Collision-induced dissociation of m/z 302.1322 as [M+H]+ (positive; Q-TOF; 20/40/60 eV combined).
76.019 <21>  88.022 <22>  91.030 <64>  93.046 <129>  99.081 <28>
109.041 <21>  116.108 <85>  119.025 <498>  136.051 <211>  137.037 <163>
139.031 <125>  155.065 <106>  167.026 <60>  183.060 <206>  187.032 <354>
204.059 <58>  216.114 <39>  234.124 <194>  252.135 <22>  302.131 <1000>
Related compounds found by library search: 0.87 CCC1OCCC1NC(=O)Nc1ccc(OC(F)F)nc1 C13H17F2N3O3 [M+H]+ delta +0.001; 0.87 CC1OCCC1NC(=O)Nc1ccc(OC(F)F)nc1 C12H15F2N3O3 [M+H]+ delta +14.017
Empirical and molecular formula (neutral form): C13H17F2N3O3
Assigned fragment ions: 234.124 C12H16N3O2+; 204.059 C7H8F2N3O2+; 187.032 C7H5F2N2O2+; 116.108 C6H14NO+
Structure, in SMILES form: C1COC(C)(C)C1NC(=O)Nc1ccc(OC(F)F)nc1
